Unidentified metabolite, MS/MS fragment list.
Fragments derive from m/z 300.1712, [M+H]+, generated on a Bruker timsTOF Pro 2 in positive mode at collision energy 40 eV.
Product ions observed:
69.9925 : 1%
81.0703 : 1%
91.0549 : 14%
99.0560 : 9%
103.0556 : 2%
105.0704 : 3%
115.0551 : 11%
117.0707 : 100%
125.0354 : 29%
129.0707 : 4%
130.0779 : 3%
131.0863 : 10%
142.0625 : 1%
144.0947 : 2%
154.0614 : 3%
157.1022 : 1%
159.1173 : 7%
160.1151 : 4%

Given [M+H]+, one obtains M = 300.1712 - 1.0073 = 299.1639 Da.
Mass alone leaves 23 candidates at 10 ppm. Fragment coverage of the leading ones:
C17H21N3O2 +1.8 ppm, 98%
C14H22FN3O3 -2.0 ppm, 92%
C10H18FN9O +7.0 ppm, 85%
C14H25N3O2S -9.4 ppm, 90%
C15H20F3N3 +10.0 ppm, 77%
We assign C17H21N3O2, which fits the MS/MS peaks best (+1.8 ppm; RDBE = 9).
Fragments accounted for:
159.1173 C12H15+, loss of C5H7N3O2
131.0863 C10H11+, loss of C7H11N3O2
125.0354 C5H5N2O2+, loss of C12H17N
117.0707 C9H9+, loss of C8H13N3O2
115.0551 C9H7+, loss of C8H15N3O2
99.0560 C4H7N2O+, loss of C13H15NO
91.0549 C7H7+, loss of C10H15N3O2; benzyl/tropylium
Matched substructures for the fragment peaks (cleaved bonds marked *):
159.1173 *CCC(c1ccccc1)C(*)(C)C
131.0863 *C(c1ccccc1)C(*)(C)C
125.0354 *C(=O)Nc1cc(C)on1
117.0707 *CCC(*)c1ccccc1
Annotation: Cc1cc(NC(=O)N2CCC(c3ccccc3)C2(C)C)no1, C17H21N3O2
